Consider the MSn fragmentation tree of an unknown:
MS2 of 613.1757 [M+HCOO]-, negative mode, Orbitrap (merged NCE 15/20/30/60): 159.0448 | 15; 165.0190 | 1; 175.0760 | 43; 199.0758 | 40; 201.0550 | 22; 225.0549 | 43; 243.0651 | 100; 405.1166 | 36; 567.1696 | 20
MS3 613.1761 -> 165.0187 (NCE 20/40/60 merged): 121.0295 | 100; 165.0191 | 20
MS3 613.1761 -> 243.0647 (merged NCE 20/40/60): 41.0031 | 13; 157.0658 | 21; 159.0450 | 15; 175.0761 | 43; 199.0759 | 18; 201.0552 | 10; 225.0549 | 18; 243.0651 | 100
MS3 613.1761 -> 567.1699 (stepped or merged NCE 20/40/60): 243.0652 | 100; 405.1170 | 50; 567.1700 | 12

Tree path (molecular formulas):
C27H33O16- -(C19H28O12)-> C8H5O4-
C27H33O16- -(C13H22O12)-> C14H11O4-
C27H33O16- -(CH2O2)-> C26H31O14-
Based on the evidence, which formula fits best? C26H32O14. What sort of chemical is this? Stilbenes / Stilbene glycosides. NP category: Shikimates and Phenylpropanoids; Stilbenoids; Monomeric stilbenes. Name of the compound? Mulberroside A. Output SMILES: OCC1OC(Oc2cc(O)cc(C=Cc3ccc(OC4OC(CO)C(O)C(O)C4O)cc3O)c2)C(O)C(O)C1O. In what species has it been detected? Morus alba, Morus nigra and 1 more.
